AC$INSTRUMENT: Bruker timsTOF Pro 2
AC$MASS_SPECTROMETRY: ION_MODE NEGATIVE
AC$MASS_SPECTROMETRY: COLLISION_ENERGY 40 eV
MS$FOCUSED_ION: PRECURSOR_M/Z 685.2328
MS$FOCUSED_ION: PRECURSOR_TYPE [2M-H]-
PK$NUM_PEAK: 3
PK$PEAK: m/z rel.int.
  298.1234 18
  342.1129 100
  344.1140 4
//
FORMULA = C14H21N3O5S
FRAGMENTS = 342.1129 C14H20N3O5S-; 298.1234 C13H20N3O3S-
GROUPS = carboxylic acid; sulfonamide; piperidine; pyrazole
SMILES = O=C(O)C1CCCN(S(=O)(=O)c2cnn(C3CCOCC3)c2)C1
